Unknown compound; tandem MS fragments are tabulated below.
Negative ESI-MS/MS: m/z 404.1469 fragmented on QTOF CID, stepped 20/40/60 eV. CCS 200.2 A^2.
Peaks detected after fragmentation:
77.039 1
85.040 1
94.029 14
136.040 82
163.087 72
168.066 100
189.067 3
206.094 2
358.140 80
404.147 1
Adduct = [M+HCOO]-
Neutral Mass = 359.1481
Precursor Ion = C19H22N3O7-
Fragments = 358.140 C18H20N3O5-, 168.066 C8H10NO3-, 136.040 C7H6NO2-
Neutral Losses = CH2O2 (formic acid from the adduct) to 358.140
Formula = C18H21N3O5
Rdbe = 10
Groups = ester, amide, methoxy, urea, benzene ring, furan
Smiles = N(Cc1cc(C(=O)OC)c(C)o1)C(=O)NCCNC(=O)c1ccccc1
